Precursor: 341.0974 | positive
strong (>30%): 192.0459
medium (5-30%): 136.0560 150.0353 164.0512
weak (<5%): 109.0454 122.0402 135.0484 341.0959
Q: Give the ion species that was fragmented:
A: [M+H]+
Q: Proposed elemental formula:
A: C15H17FN2O4S
Q: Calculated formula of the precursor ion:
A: C15H18FN2O4S+
Q: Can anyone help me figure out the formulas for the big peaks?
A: 192.0459 C10H7FNO2+, 164.0512 C9H7FNO+, 150.0353 C8H5FNO+, 136.0560 C8H7FN+
Q: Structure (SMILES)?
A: C1CC(C)(NC(=O)c2cc3c(cc2F)NC(=O)CC3)CS1(=O)=O
Q: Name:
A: 7-fluoro-N-(3-methyl-1,1-dioxo-1lambda6-thiolan-3-yl)-2-oxo-1,2,3,4-tetrahydroquinoline-6-carboxamide
Q: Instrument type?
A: Bruker timsTOF Pro 2
Q: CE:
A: 20/40/60 eV combined
Q: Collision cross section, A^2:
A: 177.5
